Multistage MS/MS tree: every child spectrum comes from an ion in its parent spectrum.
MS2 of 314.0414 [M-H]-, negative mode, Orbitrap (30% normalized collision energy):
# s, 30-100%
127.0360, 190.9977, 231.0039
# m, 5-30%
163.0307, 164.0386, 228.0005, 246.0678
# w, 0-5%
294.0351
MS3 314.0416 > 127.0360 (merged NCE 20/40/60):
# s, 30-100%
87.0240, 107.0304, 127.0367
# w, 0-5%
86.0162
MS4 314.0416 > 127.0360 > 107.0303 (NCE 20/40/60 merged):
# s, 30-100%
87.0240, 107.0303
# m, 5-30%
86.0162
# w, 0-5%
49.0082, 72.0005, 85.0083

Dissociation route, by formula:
C12H10F2N3O3S- -(C5H5N3O3S)-> C7H5F2- -(FH)-> C7H4F-
Formula	C12H11F2N3O3S
Smiles	Cc1cc(F)c(S(=O)(=O)Nc2nnc(C3CC3)o2)cc1F
